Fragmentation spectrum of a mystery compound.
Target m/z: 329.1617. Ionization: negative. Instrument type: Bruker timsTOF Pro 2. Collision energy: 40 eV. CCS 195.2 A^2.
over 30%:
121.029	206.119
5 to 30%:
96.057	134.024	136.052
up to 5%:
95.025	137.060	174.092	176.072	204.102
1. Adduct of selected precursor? [M-H]-
2. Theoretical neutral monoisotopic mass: 330.1692
3. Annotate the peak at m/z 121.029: C7H5O2-
4. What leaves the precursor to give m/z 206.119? C5H5N3O
5. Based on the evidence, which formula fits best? C17H22N4O3
6. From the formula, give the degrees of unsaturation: 9
7. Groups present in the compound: methoxy; urea; benzene ring; pyrazole
8. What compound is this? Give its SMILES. COc1ccc2c(c1)OC(C)(C)CN(C(=O)Nc1cnn(C)c1)C2
